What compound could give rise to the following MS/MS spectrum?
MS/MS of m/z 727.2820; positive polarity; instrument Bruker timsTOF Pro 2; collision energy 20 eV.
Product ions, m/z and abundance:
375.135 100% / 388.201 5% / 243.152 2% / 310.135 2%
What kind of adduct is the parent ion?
[2M+Na]+
Mass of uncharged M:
352.1457
Precursor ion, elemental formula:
C34H48N4NaO8S2+
Which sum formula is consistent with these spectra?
C17H24N2O4S
DBE:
7
Which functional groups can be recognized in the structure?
amide, alcohol, sulfonamide, benzene ring
Compound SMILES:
C=CCNC(=O)c1cccc(S(=O)(=O)NC2CCC(CO)CC2)c1
